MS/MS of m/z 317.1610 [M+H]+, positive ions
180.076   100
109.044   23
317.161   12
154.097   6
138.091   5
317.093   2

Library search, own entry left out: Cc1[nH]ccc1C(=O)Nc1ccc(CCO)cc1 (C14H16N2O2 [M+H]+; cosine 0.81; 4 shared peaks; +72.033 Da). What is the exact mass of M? 316.1535. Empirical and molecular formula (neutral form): C16H20N4O3. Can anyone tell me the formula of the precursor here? C16H21N4O3+. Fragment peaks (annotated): 180.076 C8H10N3O2+, 154.097 C7H12N3O+, 138.091 C8H12NO+. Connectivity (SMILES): COc1ccc(NC(=O)Nc2c(C)nc(OC)nc2C)c(C)c1. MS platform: Orbitrap ID-X. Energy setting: NCE 30%.
